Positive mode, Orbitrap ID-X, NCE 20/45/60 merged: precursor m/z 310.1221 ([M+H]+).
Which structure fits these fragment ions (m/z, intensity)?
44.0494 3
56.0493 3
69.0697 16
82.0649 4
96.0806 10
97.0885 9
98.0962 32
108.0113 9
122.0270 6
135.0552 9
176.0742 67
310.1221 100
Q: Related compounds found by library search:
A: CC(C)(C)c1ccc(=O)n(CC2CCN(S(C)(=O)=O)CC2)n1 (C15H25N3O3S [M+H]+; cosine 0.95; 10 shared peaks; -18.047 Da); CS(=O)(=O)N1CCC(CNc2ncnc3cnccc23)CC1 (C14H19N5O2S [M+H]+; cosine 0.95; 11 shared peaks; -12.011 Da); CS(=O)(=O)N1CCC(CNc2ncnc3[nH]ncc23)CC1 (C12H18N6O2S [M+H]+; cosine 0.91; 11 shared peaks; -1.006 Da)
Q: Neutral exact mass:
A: 309.1147
Q: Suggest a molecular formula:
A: C14H19N3O3S
Q: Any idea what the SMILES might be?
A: CS(=O)(=O)N1CCC(CNc2nc3ccccc3o2)CC1
